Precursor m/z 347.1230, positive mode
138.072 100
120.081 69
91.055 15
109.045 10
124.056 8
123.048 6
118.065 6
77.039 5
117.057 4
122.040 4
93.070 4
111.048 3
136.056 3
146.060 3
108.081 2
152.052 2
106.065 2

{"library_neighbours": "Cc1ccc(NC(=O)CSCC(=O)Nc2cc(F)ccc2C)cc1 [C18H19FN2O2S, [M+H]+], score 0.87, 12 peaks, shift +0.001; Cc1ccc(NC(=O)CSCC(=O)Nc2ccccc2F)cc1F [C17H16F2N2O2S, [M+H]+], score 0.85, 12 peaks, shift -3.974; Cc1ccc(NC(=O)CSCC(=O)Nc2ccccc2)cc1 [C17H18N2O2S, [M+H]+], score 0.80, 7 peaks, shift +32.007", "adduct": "[M+H]+", "formula": "C18H19FN2O2S", "precursor_ion": "C18H20FN2O2S+", "fragments": "138.072 C8H9FN+; 124.056 C7H7FN+; 120.081 C8H10N+; 109.045 C7H6F+; 91.055 C7H7+", "smiles": "Cc1ccc(NC(=O)CSCC(=O)N(C)c2ccccc2F)cc1", "instrument": "Bruker timsTOF Pro 2", "collision_energy": "60 eV", "ccs": "183.5"}
